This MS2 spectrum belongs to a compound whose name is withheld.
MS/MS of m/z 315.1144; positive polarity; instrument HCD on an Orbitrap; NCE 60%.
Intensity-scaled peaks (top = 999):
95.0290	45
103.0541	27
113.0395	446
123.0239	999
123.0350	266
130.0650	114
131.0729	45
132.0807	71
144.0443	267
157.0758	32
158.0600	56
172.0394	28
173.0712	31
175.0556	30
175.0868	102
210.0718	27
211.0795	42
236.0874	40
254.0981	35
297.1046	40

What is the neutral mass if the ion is [M+H]+? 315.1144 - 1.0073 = 314.1071 Da.
For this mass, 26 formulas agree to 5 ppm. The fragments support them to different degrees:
C17H15FN2O3 +1.4 ppm, 73%
C14H16F2N2O4 -2.2 ppm, 67%
C11H16FN6O2P +4.7 ppm, 70%
No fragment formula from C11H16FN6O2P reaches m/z 297.1046, yet C17H15FN2O3 explains it as C17H14FN2O2+.
The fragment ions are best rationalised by C17H15FN2O3 (delta +1.4 ppm, RDBE 11).
Main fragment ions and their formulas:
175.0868 C10H11N2O+, loss of C7H5FO2
158.0600 C10H8NO+, loss of C7H8FNO2
132.0807 C9H10N+, loss of C8H6FNO3
130.0650 C9H8N+, loss of C8H8FNO3
123.0239 C7H4FO+, loss of C10H12N2O2
Substructure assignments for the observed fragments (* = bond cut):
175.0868 *C=Cc1cc(C=CC(=O)N*)n(C)c1
132.0807 *C=Cc1cc(C=C*)n(C)c1
130.0650 *C=Cc1cc(C=C*)n(C)c1
123.0239 *C(=O)c1cccc(F)c1
Spectrum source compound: Cn1cc(C=CC(=O)c2cccc(F)c2)cc1C=CC(=O)NO, C17H15FN2O3.
